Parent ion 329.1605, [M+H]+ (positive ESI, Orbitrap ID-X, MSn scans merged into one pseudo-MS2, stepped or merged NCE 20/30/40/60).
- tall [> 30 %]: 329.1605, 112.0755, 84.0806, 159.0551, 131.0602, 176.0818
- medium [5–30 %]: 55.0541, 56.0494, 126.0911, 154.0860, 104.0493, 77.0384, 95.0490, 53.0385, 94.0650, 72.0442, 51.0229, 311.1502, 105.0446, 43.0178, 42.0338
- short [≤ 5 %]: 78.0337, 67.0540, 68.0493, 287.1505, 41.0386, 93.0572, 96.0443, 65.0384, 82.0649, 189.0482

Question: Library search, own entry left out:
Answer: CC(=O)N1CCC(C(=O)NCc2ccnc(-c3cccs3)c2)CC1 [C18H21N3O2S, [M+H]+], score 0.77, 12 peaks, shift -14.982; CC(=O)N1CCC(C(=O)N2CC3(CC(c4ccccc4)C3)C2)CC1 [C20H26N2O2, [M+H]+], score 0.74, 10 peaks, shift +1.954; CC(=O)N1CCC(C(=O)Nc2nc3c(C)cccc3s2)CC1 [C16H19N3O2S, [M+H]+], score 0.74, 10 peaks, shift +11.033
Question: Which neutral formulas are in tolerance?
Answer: C17H20N4O3 (-1.0 ppm), C12H21ClN8O (+1.6 ppm), C11H26Cl2N6O (-3.9 ppm); 23 CHNOPSFCl formulas within 5 ppm
Question: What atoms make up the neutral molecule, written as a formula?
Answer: C17H20N4O3
Question: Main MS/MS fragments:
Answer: 159.0551 C9H7N2O+; 112.0755 C6H10NO+; 84.0806 C5H10N+
Question: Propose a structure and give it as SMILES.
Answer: CC(=O)N1CCC(C(=O)NCc2nccnc2-c2ccco2)CC1
